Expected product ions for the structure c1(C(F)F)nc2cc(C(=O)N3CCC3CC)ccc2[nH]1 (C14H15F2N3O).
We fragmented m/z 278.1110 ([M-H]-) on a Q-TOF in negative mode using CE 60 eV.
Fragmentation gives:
125.0148; 16 | 126.0221; 13 |
127.0304; 38 | 139.0297; 4 |
146.0290; 100 | 166.0347; 95 |
181.0275; 7 | 202.0421; 11
Collision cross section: 165.8
